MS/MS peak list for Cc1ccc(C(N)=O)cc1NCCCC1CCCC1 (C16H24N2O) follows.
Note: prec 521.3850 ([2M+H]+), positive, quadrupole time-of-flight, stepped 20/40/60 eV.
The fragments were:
151.089 <250> = C8H11N2O+
218.188 <74>
218.194 <74> = C15H24N+
261.198 <1000> = C16H25N2O+
Collision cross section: 238.7
